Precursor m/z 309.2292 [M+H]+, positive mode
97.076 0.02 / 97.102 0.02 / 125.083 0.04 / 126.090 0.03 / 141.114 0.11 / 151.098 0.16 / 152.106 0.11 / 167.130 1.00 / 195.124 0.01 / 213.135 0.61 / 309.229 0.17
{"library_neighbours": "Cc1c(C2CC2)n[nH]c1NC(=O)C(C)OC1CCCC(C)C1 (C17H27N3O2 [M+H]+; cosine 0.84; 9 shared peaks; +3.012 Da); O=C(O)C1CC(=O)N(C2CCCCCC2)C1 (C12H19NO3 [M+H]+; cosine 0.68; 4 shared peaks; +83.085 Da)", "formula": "C16H28N4O2", "precursor_ion": "C16H29N4O2+", "name": "2-(cycloheptyloxy)-N-[1-methyl-3-(propan-2-yl)-1H-1,2,4-triazol-5-yl]propanamide", "smiles": "n1(C)nc(C(C)C)nc1NC(=O)C(C)OC1CCCCCC1", "instrument": "Bruker timsTOF Pro 2", "collision_energy": "stepped 20/40/60 eV", "ccs": "182.0"}
